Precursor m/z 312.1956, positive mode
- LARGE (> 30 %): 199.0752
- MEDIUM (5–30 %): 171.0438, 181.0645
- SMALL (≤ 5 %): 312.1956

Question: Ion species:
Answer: [M+H]+
Question: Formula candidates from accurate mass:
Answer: C20H25NO2 (-0.7 ppm), C12H29N3O4S (+1.4 ppm), C12H27ClFN5O (-1.6 ppm), C17H26FNO3 (-4.3 ppm); 12 CHNOPSFCl formulas within 5 ppm
Question: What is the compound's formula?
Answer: C20H25NO2
Question: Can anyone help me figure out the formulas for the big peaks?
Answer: 199.0752 C13H11O2+; 181.0645 C13H9O+; 171.0438 C11H7O2+
Question: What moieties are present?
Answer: amide; benzene ring
Question: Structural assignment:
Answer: CCOc1ccc2ccccc2c1C(=O)NC1CCCCCC1
Question: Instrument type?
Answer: Orbitrap ID-X
Question: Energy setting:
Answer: NCE 30%
